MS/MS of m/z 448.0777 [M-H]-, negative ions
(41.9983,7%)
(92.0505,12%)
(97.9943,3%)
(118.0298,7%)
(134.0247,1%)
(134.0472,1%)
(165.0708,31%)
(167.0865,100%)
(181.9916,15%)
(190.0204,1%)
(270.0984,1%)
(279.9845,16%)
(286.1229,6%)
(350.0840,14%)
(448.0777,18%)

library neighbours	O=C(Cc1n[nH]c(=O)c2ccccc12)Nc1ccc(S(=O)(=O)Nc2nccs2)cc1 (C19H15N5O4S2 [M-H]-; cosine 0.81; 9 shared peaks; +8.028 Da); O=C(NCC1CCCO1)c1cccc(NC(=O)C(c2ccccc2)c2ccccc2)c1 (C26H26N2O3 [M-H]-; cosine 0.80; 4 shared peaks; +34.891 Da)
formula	C23H19N3O3S2
fragments	350.0840 C20H16NO3S-; 279.9845 C10H6N3O3S2-; 181.9916 C7H4NO3S-; 167.0865 C13H11-; 165.0708 C13H9-
rdbe	16
smiles	O=C(Nc1ccc(S(=O)(=O)Nc2nccs2)cc1)C(c1ccccc1)c1ccccc1
instrument	Orbitrap ID-X, MSn scans merged into one pseudo-MS2
collision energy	stepped or merged NCE 20/30/40/60
